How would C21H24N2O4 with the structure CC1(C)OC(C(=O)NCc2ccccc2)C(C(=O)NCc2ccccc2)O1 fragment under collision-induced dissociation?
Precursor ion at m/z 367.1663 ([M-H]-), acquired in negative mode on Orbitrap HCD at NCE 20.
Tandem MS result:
309.1221;0.20
176.0700;1.00
148.0760;0.04
